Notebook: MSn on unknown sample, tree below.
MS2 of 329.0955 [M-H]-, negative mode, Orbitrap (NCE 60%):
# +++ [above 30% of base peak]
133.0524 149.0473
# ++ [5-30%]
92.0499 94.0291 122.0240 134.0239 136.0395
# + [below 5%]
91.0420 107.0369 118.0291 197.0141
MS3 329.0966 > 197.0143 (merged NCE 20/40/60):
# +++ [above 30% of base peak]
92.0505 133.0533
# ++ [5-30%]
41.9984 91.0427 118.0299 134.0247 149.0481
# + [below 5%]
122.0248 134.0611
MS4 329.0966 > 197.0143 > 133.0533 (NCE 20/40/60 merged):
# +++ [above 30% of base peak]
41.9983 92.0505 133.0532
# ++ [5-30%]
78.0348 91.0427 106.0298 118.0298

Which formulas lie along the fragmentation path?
C17H17N2O3S- -(C9H10N)-> C8H7NO3S- -(O2S)-> C8H7NO-
formula	C17H18N2O3S
smiles	CC(=O)Nc1ccc(S(=O)(=O)N2CCc3ccccc3C2)cc1
